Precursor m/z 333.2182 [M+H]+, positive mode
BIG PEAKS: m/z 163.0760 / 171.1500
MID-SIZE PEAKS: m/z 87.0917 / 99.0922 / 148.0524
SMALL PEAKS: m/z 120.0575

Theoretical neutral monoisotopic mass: 332.2100
What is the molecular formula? C19H28N2O3
Best-matching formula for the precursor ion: C19H29N2O3+
Major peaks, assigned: 171.1500 C9H19N2O+; 163.0760 C10H11O2+; 148.0524 C9H8O2+; 99.0922 C5H11N2+; 87.0917 C4H11N2+
RDBE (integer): 7
Contained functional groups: amide, phenol, tertiary amine, benzene ring, piperazine
Molecular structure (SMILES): CC(C)c1ccc(C(=O)N2CCN(C3CCOCC3)CC2)c(O)c1
Which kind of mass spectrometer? Bruker timsTOF Pro 2
Energy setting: 40 eV
Collision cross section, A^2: 189.8
